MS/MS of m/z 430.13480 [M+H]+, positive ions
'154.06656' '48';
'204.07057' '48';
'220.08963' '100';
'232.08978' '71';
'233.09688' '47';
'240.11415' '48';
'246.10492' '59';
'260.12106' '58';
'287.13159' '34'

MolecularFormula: C20H20FN5O3S. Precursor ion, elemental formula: C20H21FN5O3S+. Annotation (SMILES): c1ncccc1S(=O)(=O)N1CCN(c2ncnc(-c3ccc(OC)cc3)c2F)CC1. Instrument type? Orbitrap ID-X. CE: 60% (normalized).
